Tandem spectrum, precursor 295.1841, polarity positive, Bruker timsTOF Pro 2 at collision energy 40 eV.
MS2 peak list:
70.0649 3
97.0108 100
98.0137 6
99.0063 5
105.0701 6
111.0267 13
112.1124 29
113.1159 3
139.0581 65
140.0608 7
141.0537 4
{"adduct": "[M+H]+", "precursor_ion": "C16H27N2OS+", "formula": "C16H26N2OS", "rdbe": "5", "smiles": "CC1CCN(CC(=O)NC(c2cccs2)C(C)C)CC1"}
